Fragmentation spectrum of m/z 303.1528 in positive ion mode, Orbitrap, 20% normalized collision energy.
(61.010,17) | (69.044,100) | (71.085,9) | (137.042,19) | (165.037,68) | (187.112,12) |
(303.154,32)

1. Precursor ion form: [M+H]+
2. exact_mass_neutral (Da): 302.1453
3. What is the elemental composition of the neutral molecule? C17H22N2OS
4. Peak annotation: 165.037 C9H9OS+; 137.042 C8H9S+; 69.044 C3H5N2+
5. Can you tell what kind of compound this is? Benzenoids > Phenol ethers
6. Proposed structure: CCCCCOc1ccccc1C(=CSC)n1ccnc1
7. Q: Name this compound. Neticonazole
